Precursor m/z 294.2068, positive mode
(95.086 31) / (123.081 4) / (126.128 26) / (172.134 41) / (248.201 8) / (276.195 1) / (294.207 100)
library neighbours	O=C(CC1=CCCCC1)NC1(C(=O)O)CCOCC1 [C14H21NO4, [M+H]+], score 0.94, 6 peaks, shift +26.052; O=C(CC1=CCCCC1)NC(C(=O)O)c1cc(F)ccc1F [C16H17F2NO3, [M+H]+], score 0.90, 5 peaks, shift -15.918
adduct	[M+H]+
formula	C17H27NO3
smiles	C12CCC(C(=O)NC(CC3CCCCC3)C(=O)O)CC1C2
instrument	Bruker timsTOF Pro 2
collision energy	20 eV
ccs	173.6
